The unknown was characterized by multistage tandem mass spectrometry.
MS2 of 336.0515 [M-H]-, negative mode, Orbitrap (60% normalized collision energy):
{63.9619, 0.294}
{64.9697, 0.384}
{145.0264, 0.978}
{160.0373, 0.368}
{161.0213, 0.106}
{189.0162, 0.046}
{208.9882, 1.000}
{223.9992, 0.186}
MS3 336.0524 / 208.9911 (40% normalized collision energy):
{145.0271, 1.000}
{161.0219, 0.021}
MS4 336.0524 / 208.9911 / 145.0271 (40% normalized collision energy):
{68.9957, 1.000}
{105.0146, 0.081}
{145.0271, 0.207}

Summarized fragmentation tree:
C13H13F3NO4S-, minus C4H8F3N gives C9H5O4S-
Question: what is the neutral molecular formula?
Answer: C13H14F3NO4S
Question: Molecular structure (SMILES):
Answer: O=C(O)CC1CCCN1S(=O)(=O)c1cccc(C(F)(F)F)c1
